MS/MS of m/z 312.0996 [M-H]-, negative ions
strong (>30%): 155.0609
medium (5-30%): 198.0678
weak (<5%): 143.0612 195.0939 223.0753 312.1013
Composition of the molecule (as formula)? C16H15N3O4
Structure, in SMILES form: O=C(NC1CCOC1C(=O)O)c1cnc(-c2ccccc2)nc1
Which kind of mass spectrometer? Bruker timsTOF Pro 2
Energy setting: 40 eV
Collision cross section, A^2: 178.1
